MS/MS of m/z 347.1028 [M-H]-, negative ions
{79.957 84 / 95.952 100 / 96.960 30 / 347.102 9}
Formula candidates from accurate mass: C12H20N4O6S (-0.8 ppm), C14H25N2O2PS2 (+1.6 ppm), C18H18F2N2OS (-2.1 ppm), C12H17F5N2O4 (-2.2 ppm), C20H19ClF2O (+2.4 ppm); 49 CHNOPSFCl formulas within 5 ppm. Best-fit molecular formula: C12H20N4O6S. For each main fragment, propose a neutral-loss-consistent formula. 96.960 HO4S-; 95.952 O4S-; 79.957 O3S-. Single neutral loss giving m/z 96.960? C12H18N4O2. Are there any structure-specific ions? 96.960 = hydrogen sulfate, 79.957 = SO3 radical anion. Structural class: Organic acids and derivatives > Carboxylic acids and derivatives. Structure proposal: O=C(NC1CCNCC1)C1CCC2CN1C(=O)N2OS(=O)(=O)O. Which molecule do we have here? Relebactam. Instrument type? Orbitrap ID-X. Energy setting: 45% (normalized).
